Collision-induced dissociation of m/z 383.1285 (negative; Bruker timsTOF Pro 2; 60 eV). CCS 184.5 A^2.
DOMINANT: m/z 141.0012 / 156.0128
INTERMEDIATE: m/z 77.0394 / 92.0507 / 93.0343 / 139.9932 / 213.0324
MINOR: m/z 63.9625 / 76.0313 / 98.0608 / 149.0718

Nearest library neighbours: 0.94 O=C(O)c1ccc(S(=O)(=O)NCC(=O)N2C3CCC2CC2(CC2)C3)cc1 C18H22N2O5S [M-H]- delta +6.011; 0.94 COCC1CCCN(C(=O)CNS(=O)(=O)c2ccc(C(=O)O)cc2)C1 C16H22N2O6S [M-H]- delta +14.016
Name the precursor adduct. [M-H]-
Formula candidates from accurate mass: C17H24N2O6S (+0.7 ppm), C11H23ClFN8O2P (+0.9 ppm), C16H27F2O4PS (+5.7 ppm); 129 CHNOPSFCl formulas within 10 ppm
Anyone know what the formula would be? C17H24N2O6S
For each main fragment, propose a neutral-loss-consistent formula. 156.0128 C6H6NO2S-, 141.0012 C6H5O2S-, 93.0343 C6H5O-, 92.0507 C6H6N-, 77.0394 C6H5-
Putative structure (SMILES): CC(C)OC1CCN(C(=O)CNS(=O)(=O)c2ccc(C(=O)O)cc2)CC1
